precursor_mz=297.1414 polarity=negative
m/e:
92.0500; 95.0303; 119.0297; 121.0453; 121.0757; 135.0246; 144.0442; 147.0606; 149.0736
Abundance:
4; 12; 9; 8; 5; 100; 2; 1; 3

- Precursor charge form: [M-H]-
- Formula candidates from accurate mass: C18H19FN2O (+1.8 ppm), C21H18N2 (+5.6 ppm), C12H21F3N2O3 (-5.9 ppm); 27 CHNOPSFCl formulas within 10 ppm
- Formula: C18H19FN2O
- Precursor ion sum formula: C18H18FN2O-
- Which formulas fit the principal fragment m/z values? 135.0246 C8H4FO-; 119.0297 C8H4F-; 95.0303 C6H4F-
- Equivalents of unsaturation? 10
- Contained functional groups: amide, primary amine, benzene ring, aryl fluoride
- Candidate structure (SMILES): NCc1cccc(NC(=O)C2(c3ccc(F)cc3)CCC2)c1
- Which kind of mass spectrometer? Bruker timsTOF Pro 2
- Energy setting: 60 eV
